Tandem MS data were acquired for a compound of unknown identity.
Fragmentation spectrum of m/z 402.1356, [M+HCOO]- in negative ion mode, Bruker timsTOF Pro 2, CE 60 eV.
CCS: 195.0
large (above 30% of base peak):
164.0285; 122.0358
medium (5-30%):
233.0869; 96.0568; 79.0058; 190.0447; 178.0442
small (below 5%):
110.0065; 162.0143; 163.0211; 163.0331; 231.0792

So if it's [M+HCOO]-, the molecule itself is 402.1356 - 44.9982 = 357.1374 Da.
Mass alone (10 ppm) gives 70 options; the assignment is C16H19N7OS, error +0.6 ppm, RDBE 11.
Interpretation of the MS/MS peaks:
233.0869 C11H13N4S-, loss of C6H7N3O3
190.0447 C9H8N3S-, loss of C8H12N4O3
178.0442 C8H8N3S-, loss of C9H12N4O3
164.0285 C7H6N3S-, loss of C10H14N4O3
122.0358 C5H4N3O-, loss of C12H16N4O2S
96.0568 C4H6N3-, loss of C13H14N4O3S
Annotation: Cc1cc2c(N3CCN(C(=O)Cc4cnnn4C)CC3)ncnc2s1, C16H19N7OS
